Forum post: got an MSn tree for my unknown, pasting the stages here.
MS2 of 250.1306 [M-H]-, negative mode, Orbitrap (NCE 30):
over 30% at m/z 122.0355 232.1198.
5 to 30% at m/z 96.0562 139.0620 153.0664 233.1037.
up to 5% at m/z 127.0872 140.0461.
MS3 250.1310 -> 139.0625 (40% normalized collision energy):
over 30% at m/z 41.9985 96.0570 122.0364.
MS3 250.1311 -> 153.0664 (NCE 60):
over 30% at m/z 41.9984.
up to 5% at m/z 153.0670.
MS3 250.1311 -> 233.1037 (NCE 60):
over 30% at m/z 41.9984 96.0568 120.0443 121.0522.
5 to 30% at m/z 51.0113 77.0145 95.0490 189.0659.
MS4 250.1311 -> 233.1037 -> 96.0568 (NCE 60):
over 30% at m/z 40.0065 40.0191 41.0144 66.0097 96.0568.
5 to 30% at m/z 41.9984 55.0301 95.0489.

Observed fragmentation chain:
C11H16N5O2- -(C6H9NO)-> C5H7N4O-
C11H16N5O2- -(C4H7N3)-> C7H9N2O2-
C11H16N5O2- -(H3N)-> C11H13N4O2- -(C7H7NO2)-> C4H6N3-
1. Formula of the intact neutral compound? C11H17N5O2
2. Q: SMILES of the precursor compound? Cc1nc(CC(=O)N2CCCCC2C(N)=O)n[nH]1
